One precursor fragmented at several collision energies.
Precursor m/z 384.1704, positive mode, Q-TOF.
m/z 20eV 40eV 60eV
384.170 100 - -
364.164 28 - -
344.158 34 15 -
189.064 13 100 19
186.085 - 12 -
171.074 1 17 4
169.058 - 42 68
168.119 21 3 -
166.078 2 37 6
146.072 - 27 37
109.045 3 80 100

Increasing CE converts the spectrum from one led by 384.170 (C19H22F4N3O+) to one led by 109.045 (C7H6F+).
Note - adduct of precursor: [M+H]+. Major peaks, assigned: 364.164 C19H21F3N3O+, 344.158 C19H20F2N3O+, 169.058 C8H7F2N2+, 109.045 C7H6F+. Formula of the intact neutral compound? C19H21F4N3O. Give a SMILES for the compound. CC(C)(CNC(=O)C1CCc2[nH]nc(C(F)(F)F)c2C1)c1cccc(F)c1.
